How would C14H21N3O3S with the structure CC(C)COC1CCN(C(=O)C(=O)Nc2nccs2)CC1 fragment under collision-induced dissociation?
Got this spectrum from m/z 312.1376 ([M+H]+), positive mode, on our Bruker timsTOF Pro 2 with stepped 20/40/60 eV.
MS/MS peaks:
84.0809,18 <C5H10N+>
126.9966,100 <C4H3N2OS+>
158.1547,21 <C9H20NO+>
238.0651,5 <C10H12N3O2S+>
312.1383,27 <C14H22N3O3S+>
Ion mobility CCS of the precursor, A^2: 177.2
